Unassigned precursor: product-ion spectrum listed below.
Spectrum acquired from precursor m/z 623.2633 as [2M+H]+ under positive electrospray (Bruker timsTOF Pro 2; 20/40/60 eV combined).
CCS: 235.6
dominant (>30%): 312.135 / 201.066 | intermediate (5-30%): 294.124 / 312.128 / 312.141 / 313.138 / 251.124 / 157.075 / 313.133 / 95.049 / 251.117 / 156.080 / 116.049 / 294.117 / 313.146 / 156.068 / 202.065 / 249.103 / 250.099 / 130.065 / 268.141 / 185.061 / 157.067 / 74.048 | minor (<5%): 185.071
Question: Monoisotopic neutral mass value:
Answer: 311.1270
Question: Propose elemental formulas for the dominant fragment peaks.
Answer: 312.135 C17H18N3O3+; 294.124 C17H16N3O2+; 251.117 C16H15N2O+; 201.066 C11H9N2O2+; 157.075 C10H9N2+; 156.080 C11H10N+; 116.049 C8H6N+; 95.049 C6H7O+
Question: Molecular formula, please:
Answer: C17H17N3O3
Question: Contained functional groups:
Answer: carboxylic acid; amide; benzene ring; pyrazole
Question: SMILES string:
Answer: O=C(O)c1ccn(-c2cccc(CNC(=O)C3CC34CC4)c2)n1
